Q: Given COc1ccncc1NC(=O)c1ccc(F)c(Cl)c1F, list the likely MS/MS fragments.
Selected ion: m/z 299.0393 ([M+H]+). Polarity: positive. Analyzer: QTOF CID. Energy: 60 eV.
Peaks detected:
- +++ (>30%): 146.981 [C6H2ClF2+]; 174.981; 96.985
- ++ (5-30%): 112.013 [C6H2F2+]; 80.050
- + (<5%): 108.045
